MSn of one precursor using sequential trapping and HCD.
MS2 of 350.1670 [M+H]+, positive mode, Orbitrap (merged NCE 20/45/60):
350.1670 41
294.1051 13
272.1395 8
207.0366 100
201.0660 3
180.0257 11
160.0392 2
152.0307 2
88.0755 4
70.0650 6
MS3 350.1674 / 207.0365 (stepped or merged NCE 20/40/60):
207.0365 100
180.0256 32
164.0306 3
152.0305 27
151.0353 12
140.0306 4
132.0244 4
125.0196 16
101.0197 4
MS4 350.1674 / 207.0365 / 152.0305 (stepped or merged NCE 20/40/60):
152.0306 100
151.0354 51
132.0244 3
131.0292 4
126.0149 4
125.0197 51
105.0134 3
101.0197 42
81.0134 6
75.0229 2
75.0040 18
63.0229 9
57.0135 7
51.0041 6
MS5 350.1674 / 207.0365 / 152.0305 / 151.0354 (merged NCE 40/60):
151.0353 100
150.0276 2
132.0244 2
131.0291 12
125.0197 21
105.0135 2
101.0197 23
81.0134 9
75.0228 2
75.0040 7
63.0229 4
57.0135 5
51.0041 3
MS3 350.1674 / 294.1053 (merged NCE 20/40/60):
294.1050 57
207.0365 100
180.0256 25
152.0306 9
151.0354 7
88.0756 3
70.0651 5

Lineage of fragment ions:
C18H22F2N3O2+, minus C8H17NO gives C10H5F2N2O+, minus C2HNO gives C8H4F2N+
C18H22F2N3O2+, minus C4H8 gives C14H14F2N3O2+
Formula: C18H21F2N3O2. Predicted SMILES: CC1(O)CN(C(=O)c2cn(C(C)(C)C)nc2-c2ccc(F)cc2F)C1. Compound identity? 1-[1-tert-butyl-3-(2,4-difluorophenyl)-1H-pyrazole-4-carbonyl]-3-methylazetidin-3-ol.
